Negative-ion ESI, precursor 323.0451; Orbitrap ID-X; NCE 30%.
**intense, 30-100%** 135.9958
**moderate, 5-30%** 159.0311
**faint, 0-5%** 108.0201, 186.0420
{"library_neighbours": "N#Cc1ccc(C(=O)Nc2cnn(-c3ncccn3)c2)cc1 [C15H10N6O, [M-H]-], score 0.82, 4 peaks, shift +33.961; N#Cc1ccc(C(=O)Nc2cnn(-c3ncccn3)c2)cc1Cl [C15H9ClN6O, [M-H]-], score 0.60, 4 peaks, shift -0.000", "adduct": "[M-H]-", "formula": "C15H9ClN6O", "fragments": "186.0420 C8H4N5O-; 135.9958 C7H3ClN-; 108.0201 C4H2N3O-", "smiles": "N#Cc1ccc(Cl)c(C(=O)Nc2cnn(-c3ncccn3)c2)c1"}
